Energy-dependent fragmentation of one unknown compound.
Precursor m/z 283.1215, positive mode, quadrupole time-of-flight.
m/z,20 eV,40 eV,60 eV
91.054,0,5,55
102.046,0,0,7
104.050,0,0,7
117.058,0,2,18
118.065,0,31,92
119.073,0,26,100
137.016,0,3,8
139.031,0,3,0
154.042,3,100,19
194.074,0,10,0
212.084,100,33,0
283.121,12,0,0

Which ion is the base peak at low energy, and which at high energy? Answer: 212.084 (C11H15ClNO+) and 119.073 (C8H9N+), respectively.
Q: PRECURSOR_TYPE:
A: [M+H]+
Q: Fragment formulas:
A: 212.084 C11H15ClNO+; 154.042 C8H9ClN+; 119.073 C8H9N+; 118.065 C8H8N+; 117.058 C8H7N+; 91.054 C7H7+
Q: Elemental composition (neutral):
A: C14H19ClN2O2
Q: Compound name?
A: (2R)-2-amino-1-[2-(2-chlorophenyl)-5-methylmorpholin-4-yl]propan-1-one
Q: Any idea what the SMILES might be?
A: CC(N)C(=O)N1CC(c2ccccc2Cl)OCC1C
